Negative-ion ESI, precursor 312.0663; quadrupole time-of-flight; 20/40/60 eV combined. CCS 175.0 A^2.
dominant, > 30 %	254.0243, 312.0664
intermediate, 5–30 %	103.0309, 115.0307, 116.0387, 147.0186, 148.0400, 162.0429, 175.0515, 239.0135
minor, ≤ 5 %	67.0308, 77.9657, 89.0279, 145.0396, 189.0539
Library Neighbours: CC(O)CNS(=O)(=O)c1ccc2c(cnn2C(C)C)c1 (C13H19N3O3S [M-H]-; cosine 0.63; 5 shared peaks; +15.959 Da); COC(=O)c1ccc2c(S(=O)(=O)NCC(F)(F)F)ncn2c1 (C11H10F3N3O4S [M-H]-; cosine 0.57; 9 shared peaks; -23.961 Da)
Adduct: [M-H]-
Formula: C12H15N3O5S
Smiles: COC(=O)c1ccc2c(S(=O)(=O)NCC(C)O)ncn2c1
Name: methyl 1-{[(2R)-2-hydroxypropyl]sulfamoyl}imidazo[1,5-a]pyridine-6-carboxylate
